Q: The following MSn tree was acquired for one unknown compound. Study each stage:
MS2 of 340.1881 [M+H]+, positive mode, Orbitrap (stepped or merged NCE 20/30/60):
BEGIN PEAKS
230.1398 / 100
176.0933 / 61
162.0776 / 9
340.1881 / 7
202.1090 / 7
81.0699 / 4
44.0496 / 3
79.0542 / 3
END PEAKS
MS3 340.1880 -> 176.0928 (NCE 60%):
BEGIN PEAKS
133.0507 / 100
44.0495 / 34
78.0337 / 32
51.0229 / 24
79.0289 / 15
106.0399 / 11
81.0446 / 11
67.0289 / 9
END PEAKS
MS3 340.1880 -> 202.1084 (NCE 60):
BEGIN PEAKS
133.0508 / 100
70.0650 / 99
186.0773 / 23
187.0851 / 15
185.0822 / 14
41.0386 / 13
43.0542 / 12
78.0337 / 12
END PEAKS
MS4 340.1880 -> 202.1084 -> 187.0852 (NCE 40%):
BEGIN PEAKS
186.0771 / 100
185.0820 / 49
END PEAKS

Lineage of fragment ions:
C17H22N7O+ -(C9H12N2O)-> C8H10N5+
C17H22N7O+ -(C7H10N2O)-> C10H12N5+ -(CH3)-> C9H9N5+
{"formula": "C17H21N7O", "smiles": "C1CCN(c2ncnc3c2cnn3C)CC1COc1ncc(C)cn1"}
